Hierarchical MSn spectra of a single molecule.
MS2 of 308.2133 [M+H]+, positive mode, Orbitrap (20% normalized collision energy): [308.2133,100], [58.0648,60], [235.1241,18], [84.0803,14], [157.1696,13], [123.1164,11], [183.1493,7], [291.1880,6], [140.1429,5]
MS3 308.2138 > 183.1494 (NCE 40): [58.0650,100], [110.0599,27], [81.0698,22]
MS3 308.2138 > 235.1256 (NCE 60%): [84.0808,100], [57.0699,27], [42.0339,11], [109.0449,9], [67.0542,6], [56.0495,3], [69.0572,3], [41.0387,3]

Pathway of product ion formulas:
C17H27FN3O+ -(C7H8FN)-> C10H19N2O+
C17H27FN3O+ -(C4H11N)-> C13H16FN2O+
formula	C17H26FN3O
smiles	CC1(C)CC(NC(=O)NCc2cccc(F)c2)CC(C)(C)N1
